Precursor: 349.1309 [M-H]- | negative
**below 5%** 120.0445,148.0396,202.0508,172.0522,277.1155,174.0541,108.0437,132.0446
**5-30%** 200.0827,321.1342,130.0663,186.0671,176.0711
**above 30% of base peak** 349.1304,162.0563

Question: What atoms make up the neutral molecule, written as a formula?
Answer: C19H18N4O3
Question: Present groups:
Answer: amide, lactam, benzene ring, pyridine, imidazole
Question: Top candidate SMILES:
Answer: CC1Oc2ccccc2N(CC(=O)NCc2ccn3ccnc3c2)C1=O
Question: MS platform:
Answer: Bruker timsTOF Pro 2
Question: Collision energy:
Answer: 20 eV
Question: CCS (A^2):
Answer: 182.7
